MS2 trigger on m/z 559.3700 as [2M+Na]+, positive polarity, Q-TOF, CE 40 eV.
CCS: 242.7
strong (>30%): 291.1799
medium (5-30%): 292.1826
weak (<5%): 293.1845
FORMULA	C13H24N4O2
FRAGMENTS	291.1799 C13H24N4NaO2+
RDBE	4
